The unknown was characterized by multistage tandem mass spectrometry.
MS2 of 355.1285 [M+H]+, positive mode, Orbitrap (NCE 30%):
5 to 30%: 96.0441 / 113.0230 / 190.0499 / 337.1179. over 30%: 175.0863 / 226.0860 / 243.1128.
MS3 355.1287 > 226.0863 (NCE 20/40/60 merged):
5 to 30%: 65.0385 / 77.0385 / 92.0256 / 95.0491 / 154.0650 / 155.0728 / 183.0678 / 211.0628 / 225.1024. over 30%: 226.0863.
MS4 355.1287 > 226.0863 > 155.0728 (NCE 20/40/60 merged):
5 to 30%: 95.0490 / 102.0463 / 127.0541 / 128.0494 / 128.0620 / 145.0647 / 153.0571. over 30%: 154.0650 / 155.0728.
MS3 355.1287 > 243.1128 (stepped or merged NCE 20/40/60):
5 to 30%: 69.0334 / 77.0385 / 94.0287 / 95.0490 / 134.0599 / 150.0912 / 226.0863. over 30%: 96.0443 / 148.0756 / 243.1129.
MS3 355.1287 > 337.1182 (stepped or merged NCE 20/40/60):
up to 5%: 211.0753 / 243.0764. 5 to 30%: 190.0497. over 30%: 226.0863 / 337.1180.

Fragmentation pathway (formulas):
C19H19N2O5+ -(C5H7NO3)-> C14H12NO2+
C19H19N2O5+ -(C5H4O3)-> C14H15N2O2+
C19H19N2O5+ -(H2O)-> C19H17N2O4+
1. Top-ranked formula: C19H18N2O5
2. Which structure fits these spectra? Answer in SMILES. COc1ccc(C2=NN(C(=O)C3CC3C(=O)O)C(c3ccco3)C2)cc1
